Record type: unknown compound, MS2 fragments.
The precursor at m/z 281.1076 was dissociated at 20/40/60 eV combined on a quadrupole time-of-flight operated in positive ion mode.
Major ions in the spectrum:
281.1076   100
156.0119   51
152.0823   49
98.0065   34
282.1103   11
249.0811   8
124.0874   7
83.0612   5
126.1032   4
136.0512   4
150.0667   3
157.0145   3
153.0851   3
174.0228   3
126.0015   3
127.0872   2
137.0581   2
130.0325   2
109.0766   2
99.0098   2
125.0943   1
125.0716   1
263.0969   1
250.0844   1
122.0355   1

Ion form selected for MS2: [M+H]+
What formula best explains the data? C12H16N4O2S
Can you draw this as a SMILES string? COCc1nc(C(=O)Nc2c(C)c(C)nn2C)cs1
Compound: 2-(methoxymethyl)-N-(1,3,4-trimethyl-1H-pyrazol-5-yl)-1,3-thiazole-4-carboxamide
